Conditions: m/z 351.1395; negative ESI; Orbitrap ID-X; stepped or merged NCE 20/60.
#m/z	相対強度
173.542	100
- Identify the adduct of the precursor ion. [M+Cl]-
- Best-fit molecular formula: C17H21FN4O
- rdbe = 9
